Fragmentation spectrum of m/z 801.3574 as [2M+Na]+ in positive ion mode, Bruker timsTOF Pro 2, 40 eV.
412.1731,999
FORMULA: C21H27NO6
FRAGMENTS: 412.1731 C21H27NNaO6+
